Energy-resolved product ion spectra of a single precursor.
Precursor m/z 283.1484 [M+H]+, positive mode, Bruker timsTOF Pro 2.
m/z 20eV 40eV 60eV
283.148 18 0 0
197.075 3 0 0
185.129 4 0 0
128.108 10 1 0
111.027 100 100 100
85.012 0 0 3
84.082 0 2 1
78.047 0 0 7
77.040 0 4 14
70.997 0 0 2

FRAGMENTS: 111.027 C6H7S+
FORMULA: C14H22N2O2S
SMILES: Cc1ccsc1CNC(=O)CNC1CCOCC1C
